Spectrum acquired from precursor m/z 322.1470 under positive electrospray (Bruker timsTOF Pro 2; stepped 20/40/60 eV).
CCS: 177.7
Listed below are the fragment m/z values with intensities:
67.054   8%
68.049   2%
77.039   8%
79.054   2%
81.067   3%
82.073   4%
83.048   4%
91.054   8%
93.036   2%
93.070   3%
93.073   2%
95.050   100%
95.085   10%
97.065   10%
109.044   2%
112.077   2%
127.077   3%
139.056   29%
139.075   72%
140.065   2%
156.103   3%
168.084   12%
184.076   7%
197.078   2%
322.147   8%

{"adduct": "[M+H-H2O]+", "neutral_mass": "339.1482", "formula": "C17H22FNO5", "precursor_ion": "C17H21FNO4+", "fragments": "168.084 C9H11FNO+, 139.075 C8H11O2+, 139.056 C8H8FO+, 95.085 C7H11+, 95.050 C6H7O+", "diagnostic_ions": "91.054 = benzyl/tropylium, 77.039 = phenyl", "smiles": "COc1ccc(CC(=O)NCC(C(=O)O)C2CCOCC2)cc1F"}
